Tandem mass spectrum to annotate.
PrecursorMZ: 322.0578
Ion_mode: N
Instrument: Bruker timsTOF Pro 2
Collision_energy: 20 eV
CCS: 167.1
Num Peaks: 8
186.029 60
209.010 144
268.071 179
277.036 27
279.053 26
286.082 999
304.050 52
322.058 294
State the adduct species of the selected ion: [M-H]-
What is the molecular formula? C12H13ClF3N3O2
Output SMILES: NC(=O)C1(O)CCCN(c2ncc(C(F)(F)F)cc2Cl)C1
Annotated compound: 1-[3-chloro-5-(trifluoromethyl)pyridin-2-yl]-3-hydroxypiperidine-3-carboxamide
